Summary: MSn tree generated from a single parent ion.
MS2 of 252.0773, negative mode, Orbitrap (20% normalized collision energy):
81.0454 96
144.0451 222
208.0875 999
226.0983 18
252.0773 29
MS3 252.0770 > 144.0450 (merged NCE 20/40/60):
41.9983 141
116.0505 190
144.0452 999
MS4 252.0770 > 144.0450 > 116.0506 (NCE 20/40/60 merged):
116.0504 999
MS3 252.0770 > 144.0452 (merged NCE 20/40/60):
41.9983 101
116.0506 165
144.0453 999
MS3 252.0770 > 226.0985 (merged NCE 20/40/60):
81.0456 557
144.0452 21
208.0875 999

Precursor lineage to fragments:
C14H10N3O2- -(C5H4N2O)-> C9H6NO- -(CO)-> C8H6N-
Which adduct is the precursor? [M-H]-
Chemical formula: C14H11N3O2
Annotated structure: Cc1nccn1-c1cc(C(=O)O)c2ccccc2n1
Which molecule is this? 2-(2-methyl-1H-imidazol-1-yl)quinoline-4-carboxylic acid
